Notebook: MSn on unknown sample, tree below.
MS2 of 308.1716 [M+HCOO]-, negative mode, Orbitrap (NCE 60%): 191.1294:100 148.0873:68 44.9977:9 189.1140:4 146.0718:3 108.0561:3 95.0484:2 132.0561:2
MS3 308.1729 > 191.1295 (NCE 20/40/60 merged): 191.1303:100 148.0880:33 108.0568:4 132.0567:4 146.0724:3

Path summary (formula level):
C14H22N5O3- -(C4H7NO3)-> C10H15N4-
formula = C13H21N5O
smiles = CCNC(=O)N1CC(c2n[nH]c(C)n2)C(C2CC2)C1
